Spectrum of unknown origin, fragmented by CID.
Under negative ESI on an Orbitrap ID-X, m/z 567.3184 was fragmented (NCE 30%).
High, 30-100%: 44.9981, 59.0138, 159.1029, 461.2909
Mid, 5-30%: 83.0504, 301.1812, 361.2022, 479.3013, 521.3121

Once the [M+HCOO]- adduct is accounted for, M = 567.3184 - 44.9982 = 522.3202 Da.
Tolerance 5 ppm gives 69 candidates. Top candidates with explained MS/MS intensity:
C24H43N8O3P +1.2 ppm, 100%
C29H46O8 +1.8 ppm, 100%
C23H39FN10O3 +2.2 ppm, 100%
Rather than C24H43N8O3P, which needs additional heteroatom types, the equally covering C29H46O8 is selected (+1.8 ppm, RDBE 7).
Given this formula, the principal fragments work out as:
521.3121 C29H45O8-, loss of formic acid from the adduct (CH2O2)
479.3013 C27H43O7-, loss of C3H4O3
461.2909 C27H41O6-, loss of C3H6O4
361.2022 C21H29O5-, loss of C9H18O5
301.1812 C19H25O3-, loss of C11H22O7
159.1029 C8H15O3-, loss of C22H32O7
83.0504 C5H7O-, loss of C25H40O9
59.0138 C2H3O2-, loss of C28H44O8; acetate or sugar cross-ring ion
44.9981 CHO2-, loss of C29H46O8
Fragments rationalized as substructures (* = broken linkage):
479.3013 *OC1CC2(C)C(CC1O)C(=O)C=C1C2CCC2(C)C(C(C)(O)C(O)CCC(C)(C)O)CCC12O
461.2909 *C1CC2(C)C(CC1O)C(=O)C=C1C2CCC2(C)C(C(C)(O)C(O)CCC(C)(C)O)CCC12O
361.2022 *C1CCC2(O)C3=CC(=O)C4CC(O)C(OC(C)=O)CC4(C)C3CCC12C
301.1812 *C1CC2(C)C(CC1O)C(=O)C=C1C2CCC2(C)C(*)CCC12O
Taken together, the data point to 2-O-Acetyl-20-hydroxyecdysone (C29H46O8; CC(=O)OC1CC2(C)C(CC1O)C(=O)C=C1C2CCC2(C)C(C(C)(O)C(O)CCC(C)(C)O)CCC12O).
Stereoisomers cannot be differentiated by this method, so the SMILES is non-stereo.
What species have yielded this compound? Rhaponticum carthamoides
